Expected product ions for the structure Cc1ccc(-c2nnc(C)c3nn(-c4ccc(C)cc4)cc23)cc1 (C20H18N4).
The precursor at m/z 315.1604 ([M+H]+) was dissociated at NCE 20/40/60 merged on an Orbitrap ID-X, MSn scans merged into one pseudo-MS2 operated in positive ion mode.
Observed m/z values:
high [30-100%] | 315.1601
mid [5-30%] | 157.0760, 132.0807, 119.0602, 118.0650, 91.0541, 89.0385, 65.0385
